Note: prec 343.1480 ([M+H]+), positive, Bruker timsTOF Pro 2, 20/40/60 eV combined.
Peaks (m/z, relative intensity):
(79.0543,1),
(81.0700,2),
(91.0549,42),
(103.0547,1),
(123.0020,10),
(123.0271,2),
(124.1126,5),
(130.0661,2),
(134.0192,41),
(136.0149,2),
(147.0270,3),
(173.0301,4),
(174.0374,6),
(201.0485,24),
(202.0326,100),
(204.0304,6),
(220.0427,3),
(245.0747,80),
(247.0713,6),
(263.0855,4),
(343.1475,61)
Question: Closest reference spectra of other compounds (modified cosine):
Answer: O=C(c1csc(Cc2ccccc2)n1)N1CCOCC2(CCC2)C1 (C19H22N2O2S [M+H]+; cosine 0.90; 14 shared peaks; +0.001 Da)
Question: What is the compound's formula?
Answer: C19H22N2O2S
Question: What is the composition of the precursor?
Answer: C19H23N2O2S+
Question: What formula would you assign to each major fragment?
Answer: 245.0747 C13H13N2OS+, 202.0326 C11H8NOS+, 201.0485 C11H9N2S+, 174.0374 C10H8NS+, 173.0301 C10H7NS+, 124.1126 C8H14N+, 123.0020 C5H3N2S+, 91.0549 C7H7+
Question: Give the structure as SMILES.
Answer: c1ccccc1Cc1nc(C(=O)N2CCOC3CCCCC32)cs1
